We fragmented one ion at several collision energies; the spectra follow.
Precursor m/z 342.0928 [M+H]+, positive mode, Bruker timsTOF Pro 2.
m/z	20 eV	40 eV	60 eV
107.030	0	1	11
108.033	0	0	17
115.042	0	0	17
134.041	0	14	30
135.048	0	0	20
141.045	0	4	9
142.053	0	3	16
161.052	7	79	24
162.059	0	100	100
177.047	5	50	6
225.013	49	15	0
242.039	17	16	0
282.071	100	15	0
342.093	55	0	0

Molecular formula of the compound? C14H16FN3O4S. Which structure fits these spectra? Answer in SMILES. COC(=O)C(C)(C)NS(=O)(=O)c1ccc(-n2cccn2)c(F)c1.
